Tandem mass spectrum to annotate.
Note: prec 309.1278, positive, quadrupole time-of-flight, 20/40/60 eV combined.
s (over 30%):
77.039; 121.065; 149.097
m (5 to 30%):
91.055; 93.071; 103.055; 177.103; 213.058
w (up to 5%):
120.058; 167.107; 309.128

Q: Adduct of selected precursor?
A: [M+H]+
Q: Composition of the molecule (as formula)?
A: C15H20N2O3S
Q: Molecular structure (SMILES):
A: CCOc1cc(S(=O)(=O)n2nc(C)cc2C)c(C)cc1C
Q: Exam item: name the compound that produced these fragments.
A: 1-(5-ethoxy-2,4-dimethylbenzenesulfonyl)-3,5-dimethyl-1H-pyrazole
